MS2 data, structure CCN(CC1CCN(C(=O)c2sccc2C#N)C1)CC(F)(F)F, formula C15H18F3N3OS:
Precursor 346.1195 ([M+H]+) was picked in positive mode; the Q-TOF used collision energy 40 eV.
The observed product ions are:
135.9859 100 C6H2NOS+
140.0688 64 C5H9F3N+
112.0372 21 C3H5F3N+
165.0125 11 C7H5N2OS+
92.0308 6 C3H4F2N+
137.9819 6
CCS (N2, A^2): 167.1
